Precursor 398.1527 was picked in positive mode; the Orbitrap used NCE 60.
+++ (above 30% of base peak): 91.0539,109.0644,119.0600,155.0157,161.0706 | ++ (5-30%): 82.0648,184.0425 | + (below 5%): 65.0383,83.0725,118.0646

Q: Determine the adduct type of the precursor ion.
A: [M+H]+
Q: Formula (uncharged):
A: C21H23N3O3S
Q: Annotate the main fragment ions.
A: 184.0425 C8H10NO2S+; 161.0706 C9H9N2O+; 155.0157 C7H7O2S+; 119.0600 C7H7N2+; 91.0539 C7H7+; 82.0648 C5H8N+; 65.0383 C5H5+
Q: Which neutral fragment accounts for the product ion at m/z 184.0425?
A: C13H14N2O
Q: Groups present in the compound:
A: sulfonamide; benzene ring; piperidine; pyrimidine
Q: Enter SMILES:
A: Cc1ccc(S(=O)(=O)N2CCC(n3cnc4ccc(C)cc4c3=O)CC2)cc1
Q: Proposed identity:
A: 6-METHYL-3-[1-(4-METHYLBENZENESULFONYL)PIPERIDIN-4-YL]-3,4-DIHYDROQUINAZOLIN-4-ONE
